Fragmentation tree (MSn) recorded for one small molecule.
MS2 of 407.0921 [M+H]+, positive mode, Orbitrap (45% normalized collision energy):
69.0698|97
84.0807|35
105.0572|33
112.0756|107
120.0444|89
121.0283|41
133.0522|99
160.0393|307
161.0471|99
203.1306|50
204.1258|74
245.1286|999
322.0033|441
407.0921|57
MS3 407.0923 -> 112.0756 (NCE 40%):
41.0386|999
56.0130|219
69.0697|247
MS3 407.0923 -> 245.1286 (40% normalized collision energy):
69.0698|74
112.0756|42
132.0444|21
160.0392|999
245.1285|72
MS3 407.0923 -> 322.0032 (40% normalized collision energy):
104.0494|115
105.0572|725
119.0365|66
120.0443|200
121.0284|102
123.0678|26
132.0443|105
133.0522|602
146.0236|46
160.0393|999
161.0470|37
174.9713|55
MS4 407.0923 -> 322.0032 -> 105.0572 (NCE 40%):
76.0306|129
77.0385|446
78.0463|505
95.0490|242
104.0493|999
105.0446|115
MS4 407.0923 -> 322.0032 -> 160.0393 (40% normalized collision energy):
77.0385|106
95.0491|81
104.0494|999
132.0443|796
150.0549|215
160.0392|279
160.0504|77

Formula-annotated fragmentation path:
C20H21Cl2N2O3+ -(C14H11Cl2NO2)-> C6H10NO+
C20H21Cl2N2O3+ -(C6H4Cl2O)-> C14H17N2O2+
C20H21Cl2N2O3+ -(C5H11N)-> C15H10Cl2NO3+ -(C8H3Cl2O3)-> C7H7N+
C20H21Cl2N2O3+ -(C5H11N)-> C15H10Cl2NO3+ -(C6H4Cl2O)-> C9H6NO2+
FORMULA: C20H20Cl2N2O3
SMILES: O=C(COc1ccc(Cl)cc1Cl)Nc1ccc(C(=O)N2CCCCC2)cc1
